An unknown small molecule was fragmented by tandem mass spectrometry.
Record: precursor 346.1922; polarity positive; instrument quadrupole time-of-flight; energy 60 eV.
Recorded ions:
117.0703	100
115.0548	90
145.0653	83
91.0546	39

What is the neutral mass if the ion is [M+H]+? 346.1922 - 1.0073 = 345.1849 Da.
37 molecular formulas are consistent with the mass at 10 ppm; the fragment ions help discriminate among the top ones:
C22H23N3O +2.3 ppm, 100%
C17H23F4N3 +6.1 ppm, 100%
C15H20FN9 +6.8 ppm, 100%
Fragment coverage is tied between C22H23N3O and C17H23F4N3; the assignment is C22H23N3O (+2.3 ppm, RDBE 13).
Product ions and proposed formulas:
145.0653 C10H9O+, loss of C12H15N3
117.0703 C9H9+, loss of C13H15N3O
115.0548 C9H7+, loss of C13H17N3O
91.0546 C7H7+, loss of C15H17N3O; benzyl/tropylium
Candidate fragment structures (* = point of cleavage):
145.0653 *C(=O)c1ccc2c(c1)CCC2
117.0703 *c1ccc2c(c1)CCC2
115.0548 *c1ccc2c(c1)CCC2
We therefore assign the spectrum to O=C(c1ccc2c(c1)CCC2)N1CCC(c2nc3ccccc3[nH]2)CC1, a compound of formula C22H23N3O.
